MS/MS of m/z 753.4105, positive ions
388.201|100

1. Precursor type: [2M+Na]+
2. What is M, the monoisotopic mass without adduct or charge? 365.2103
3. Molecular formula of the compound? C22H27N3O2
4. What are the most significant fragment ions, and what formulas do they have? 388.201 C22H27N3NaO2+
5. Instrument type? Bruker timsTOF Pro 2
6. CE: 60 eV
7. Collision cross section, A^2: 269.1
